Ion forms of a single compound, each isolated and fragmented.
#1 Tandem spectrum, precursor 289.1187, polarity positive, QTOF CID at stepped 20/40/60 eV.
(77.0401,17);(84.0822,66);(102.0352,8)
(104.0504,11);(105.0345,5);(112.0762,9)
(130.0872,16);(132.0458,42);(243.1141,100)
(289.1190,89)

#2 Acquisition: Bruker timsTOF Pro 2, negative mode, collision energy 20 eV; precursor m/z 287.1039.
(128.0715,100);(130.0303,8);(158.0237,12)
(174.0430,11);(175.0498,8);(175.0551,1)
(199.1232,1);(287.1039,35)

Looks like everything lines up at 288.1114 from 289.1187 as [M+H]+; 288.1112 from 287.1039 as [M-H]- neutral.
{"formula": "C15H16N2O4", "fragments": "from the [M-H]- precursor, 175.0498 C9H7N2O2-; 174.0430 C9H6N2O2-; 158.0237 C9H4NO2-; 130.0303 C8H4NO-; 128.0715 C6H10NO2-", "smiles": "CC1(C(=O)O)CCN(C(=O)Cc2noc3ccccc23)C1", "name": "1-[2-(1,2-benzoxazol-3-yl)acetyl]-3-methylpyrrolidine-3-carboxylic acid"}
